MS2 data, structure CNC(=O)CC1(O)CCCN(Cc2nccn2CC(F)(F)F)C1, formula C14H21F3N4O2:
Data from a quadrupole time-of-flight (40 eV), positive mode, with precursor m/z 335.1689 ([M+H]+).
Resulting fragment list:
over 30%: 185.129 167.119 136.076 112.076 | 5 to 30%: 96.081 155.119 124.076 142.087 163.049 138.092 82.066 151.049 108.081 126.092 | up to 5%: 139.088 110.097 154.087 81.071 150.092 94.066
CCS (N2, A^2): 169.8
